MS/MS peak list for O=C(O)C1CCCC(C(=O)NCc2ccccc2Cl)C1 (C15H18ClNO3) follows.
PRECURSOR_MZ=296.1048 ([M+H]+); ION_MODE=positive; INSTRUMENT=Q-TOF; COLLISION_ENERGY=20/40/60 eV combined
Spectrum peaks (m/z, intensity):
BIG PEAKS, over 30%	125.0160 [C7H6Cl+]
MID-SIZE PEAKS, 5 to 30%	89.0393 [C7H5+],278.0954 [C15H17ClNO2+]
SMALL PEAKS, up to 5%	81.0707 [C6H9+],99.0002,142.0424 [C7H9ClN+],250.1002 [C14H17ClNO+]
Collision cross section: 167.0
